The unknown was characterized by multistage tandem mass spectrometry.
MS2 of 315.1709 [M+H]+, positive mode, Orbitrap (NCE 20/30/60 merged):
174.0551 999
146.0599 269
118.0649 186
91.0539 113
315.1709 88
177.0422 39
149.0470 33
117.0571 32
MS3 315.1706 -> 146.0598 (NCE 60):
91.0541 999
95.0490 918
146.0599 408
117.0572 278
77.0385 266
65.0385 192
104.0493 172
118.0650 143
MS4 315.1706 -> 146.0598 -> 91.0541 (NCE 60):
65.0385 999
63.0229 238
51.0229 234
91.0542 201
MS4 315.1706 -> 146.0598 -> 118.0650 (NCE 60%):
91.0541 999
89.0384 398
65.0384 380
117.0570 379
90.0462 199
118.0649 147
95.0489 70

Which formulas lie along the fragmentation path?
C18H23N2O3+ -(C9H15NO2)-> C9H8NO+ -(C2HNO)-> C7H7+
C18H23N2O3+ -(C9H15NO2)-> C9H8NO+ -(CO)-> C8H8N+
What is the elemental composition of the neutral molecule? C18H22N2O3
Proposed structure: COc1c(C(=O)N2CCOCC2CC2CC2)[nH]c2ccccc12
